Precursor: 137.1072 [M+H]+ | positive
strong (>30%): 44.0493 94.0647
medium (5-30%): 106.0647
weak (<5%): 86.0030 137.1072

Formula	C8H12N2
Fragments	106.0647 C7H8N+, 94.0647 C6H8N+, 44.0493 C2H6N+
Instrument	Orbitrap ID-X
Collision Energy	NCE 30
